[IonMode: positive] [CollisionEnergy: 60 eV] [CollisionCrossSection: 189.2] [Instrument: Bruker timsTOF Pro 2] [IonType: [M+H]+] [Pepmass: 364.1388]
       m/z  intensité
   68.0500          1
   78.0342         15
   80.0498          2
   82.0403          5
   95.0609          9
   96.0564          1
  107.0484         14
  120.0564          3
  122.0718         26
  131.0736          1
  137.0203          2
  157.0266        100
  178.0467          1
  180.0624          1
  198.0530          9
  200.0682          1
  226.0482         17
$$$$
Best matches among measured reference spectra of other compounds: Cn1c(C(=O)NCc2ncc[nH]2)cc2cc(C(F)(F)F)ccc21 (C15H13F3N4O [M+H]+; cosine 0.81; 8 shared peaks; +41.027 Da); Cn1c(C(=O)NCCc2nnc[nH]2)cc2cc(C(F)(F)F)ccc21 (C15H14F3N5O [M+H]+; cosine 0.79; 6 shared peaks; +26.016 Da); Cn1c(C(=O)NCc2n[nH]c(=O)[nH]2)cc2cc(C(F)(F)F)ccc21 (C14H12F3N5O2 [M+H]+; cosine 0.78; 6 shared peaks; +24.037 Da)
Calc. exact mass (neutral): 363.1307
Candidate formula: C17H16F3N5O
Key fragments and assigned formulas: 226.0482 C11H7F3NO+, 198.0530 C10H7F3N+, 122.0718 C6H8N3+, 82.0403 C3H4N3+, 78.0342 C5H4N+
Unsaturation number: 11
Assigned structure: Cn1c(C(=O)NC2(c3nnc[nH]3)CCC2)cc2cc(C(F)(F)F)ccc21
